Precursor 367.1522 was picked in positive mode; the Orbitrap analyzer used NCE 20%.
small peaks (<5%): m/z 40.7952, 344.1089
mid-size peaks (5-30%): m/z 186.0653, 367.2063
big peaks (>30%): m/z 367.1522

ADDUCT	[M+Na]+
NEUTRAL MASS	344.1624
FORMULA	C20H24O5
PRECURSOR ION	C20H24NaO5+
